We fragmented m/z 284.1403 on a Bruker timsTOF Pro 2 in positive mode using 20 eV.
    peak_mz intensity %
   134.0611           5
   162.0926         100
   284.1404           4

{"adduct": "[M+H]+", "formula": "C16H17N3O2", "precursor_ion": "C16H18N3O2+", "fragments": "162.0926 C10H12NO+, 134.0611 C8H8NO+", "smiles": "O=C(NC1CCCOC1c1ccncc1)c1ccncc1"}
